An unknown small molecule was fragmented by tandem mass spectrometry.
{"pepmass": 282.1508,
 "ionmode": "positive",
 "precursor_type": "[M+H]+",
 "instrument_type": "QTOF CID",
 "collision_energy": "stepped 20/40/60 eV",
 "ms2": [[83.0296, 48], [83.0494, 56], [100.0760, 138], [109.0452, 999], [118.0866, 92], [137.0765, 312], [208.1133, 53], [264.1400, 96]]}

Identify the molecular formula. C15H20FNO3. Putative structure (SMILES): CCC(C(=O)NC(C)C(C)C(=O)O)c1ccc(F)cc1.
